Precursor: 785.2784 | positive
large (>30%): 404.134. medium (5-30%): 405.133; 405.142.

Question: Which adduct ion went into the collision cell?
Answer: [2M+Na]+
Question: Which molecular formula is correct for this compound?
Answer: C19H19N5O4
Question: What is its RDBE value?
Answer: 13
Question: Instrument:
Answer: Bruker timsTOF Pro 2
Question: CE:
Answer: 40 eV
Question: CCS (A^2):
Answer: 268.1
